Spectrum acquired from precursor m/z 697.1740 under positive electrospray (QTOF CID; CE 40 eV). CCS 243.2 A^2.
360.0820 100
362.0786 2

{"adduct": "[2M+Na]+", "formula": "C15H19N3O2S2", "precursor_ion": "C30H38N6NaO4S4+"}
